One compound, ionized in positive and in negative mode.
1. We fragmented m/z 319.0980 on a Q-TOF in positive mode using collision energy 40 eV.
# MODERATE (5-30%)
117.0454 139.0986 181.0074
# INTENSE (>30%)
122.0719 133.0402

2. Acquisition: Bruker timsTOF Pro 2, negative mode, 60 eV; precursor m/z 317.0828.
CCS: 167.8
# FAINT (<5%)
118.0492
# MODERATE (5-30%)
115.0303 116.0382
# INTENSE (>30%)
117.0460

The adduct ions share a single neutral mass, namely 318.0907 from 319.0980 as [M+H]+, 318.0901 from 317.0828 as [M-H]-.
Q: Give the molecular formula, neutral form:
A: C13H14N6O2S
Q: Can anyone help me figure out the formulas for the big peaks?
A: from the [M-H]- precursor, 117.0460 C7H5N2-, 116.0382 C7H4N2-, 115.0303 C7H3N2-
Q: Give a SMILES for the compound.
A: O=S(=O)(NC1CCCn2ncnc21)c1c[nH]c2ncccc12
